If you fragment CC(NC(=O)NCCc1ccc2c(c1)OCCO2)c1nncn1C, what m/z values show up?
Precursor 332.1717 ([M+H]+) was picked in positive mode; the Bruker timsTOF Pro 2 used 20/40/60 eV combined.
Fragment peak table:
(84.056 100) / (91.054 2) / (110.072 39) / (127.098 61) / (153.078 43) / (163.076 10) / (180.103 5) / (332.172 5)
CCS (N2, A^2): 168.1
